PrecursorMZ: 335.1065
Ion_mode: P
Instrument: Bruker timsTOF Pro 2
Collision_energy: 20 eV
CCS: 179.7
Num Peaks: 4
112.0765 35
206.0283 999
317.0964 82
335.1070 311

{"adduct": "[M+H]+", "candidate_formulas": "C16H18N2O4S (+1.5 ppm), C14H20FO6P (+3.2 ppm), C11H25Cl2N2O3P (+3.7 ppm), C17H11FN6O (+4.1 ppm); 85 CHNOPSFCl formulas within 10 ppm", "formula": "C16H18N2O4S", "fragments": "317.0964 C16H17N2O3S+, 206.0283 C10H8NO2S+, 112.0765 C6H10NO+", "smiles": "CC1Sc2ccc(C(=O)N3CCCC(C(=O)O)C3)cc2NC1=O", "name": "1-(2-methyl-3-oxo-3,4-dihydro-2H-1,4-benzothiazine-6-carbonyl)piperidine-3-carboxylic acid"}
